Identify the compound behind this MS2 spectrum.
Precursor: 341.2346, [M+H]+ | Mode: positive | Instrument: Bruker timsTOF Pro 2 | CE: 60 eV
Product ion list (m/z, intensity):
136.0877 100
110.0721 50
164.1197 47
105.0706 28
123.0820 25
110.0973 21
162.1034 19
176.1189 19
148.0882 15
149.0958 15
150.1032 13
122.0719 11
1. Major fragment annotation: 164.1197 C9H14N3+; 136.0877 C7H10N3+; 123.0820 C8H11O+; 110.0721 C5H8N3+; 105.0706 C8H9+
2. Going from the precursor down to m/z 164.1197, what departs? C11H15NO
3. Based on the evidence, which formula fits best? C20H28N4O
4. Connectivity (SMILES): Cc1ccc(C)c(OCCN2CCCC(c3nnc4n3CCC4)C2)c1
5. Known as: 1-[2-(2,5-dimethylphenoxy)ethyl]-3-{5H,6H,7H-pyrrolo[2,1-c][1,2,4]triazol-3-yl}piperidine
